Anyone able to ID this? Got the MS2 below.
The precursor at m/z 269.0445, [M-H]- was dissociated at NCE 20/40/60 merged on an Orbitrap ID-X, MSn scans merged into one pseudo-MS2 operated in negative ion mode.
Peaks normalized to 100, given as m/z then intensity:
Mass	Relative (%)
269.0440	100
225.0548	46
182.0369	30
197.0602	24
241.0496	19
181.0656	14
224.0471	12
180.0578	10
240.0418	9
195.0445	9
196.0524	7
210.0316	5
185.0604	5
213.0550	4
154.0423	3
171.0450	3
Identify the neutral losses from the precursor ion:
CO (carbon monoxide) to 241.0496
Elemental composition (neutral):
C15H10O5
Name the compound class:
Benzenoids > Anthracenes > Anthraquinones
Biosynthetic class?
Polyketides; Polycyclic aromatic polyketides; Anthraquinones and anthrones
SMILES:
O=C1c2cc(C)cc(O)c2C(=O)c2c(O)cc(O)cc21
Name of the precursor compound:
emodin
